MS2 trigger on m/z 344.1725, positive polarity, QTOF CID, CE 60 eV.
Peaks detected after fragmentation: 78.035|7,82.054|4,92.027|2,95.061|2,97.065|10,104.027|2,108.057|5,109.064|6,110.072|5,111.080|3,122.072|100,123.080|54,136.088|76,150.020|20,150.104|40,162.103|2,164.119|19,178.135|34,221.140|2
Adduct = [M+H]+
Formula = C17H21N5O3
Smiles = O=C(NCCCc1nnc2n1CCCCC2)c1ccccc1[N+](=O)[O-]
